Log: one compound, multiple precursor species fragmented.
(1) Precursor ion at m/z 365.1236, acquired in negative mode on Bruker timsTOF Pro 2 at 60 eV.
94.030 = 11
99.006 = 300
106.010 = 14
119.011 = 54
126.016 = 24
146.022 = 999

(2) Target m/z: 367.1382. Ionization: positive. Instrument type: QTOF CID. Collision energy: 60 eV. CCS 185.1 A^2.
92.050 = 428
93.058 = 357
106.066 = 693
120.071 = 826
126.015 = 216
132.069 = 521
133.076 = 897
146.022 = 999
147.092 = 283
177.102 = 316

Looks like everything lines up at 366.1309 from 365.1236 as [M-H]-; 366.1309 from 367.1382 as [M+H]+ neutral.
Formula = C17H17F3N4O2
Fragments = from the [M+H]+ precursor, 177.102 C10H13N2O+, 147.092 C9H11N2+, 146.022 C6H3F3N+, 133.076 C8H9N2+, 92.050 C6H6N+
Smiles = O=C(NCc1cccc(N2CCOCC2)n1)c1cncc(C(F)(F)F)c1
